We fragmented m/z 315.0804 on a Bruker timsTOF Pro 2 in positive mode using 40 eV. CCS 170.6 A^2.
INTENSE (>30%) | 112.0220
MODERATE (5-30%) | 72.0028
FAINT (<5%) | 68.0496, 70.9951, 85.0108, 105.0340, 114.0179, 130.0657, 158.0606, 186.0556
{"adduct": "[M+H]+", "formula": "C16H14N2O3S", "smiles": "Cc1csc(COC(=O)c2nc(C)oc2-c2ccccc2)n1", "name": "(4-methyl-1,3-thiazol-2-yl)methyl 2-methyl-5-phenyl-1,3-oxazole-4-carboxylate"}
